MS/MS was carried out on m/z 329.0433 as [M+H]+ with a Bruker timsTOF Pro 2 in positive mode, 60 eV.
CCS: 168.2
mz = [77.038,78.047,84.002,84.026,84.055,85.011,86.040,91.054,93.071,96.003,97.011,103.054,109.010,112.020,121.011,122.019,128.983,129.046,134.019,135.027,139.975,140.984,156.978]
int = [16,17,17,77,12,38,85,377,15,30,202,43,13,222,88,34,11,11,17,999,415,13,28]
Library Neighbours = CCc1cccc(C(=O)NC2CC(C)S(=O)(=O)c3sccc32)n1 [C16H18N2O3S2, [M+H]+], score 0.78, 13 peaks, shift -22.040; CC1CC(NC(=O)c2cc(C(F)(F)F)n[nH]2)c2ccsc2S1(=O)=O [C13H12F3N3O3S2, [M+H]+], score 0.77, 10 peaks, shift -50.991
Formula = C13H13FN2O3S2
Smiles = CC1CC(NC(=O)c2cc(F)c[nH]2)c2ccsc2S1(=O)=O
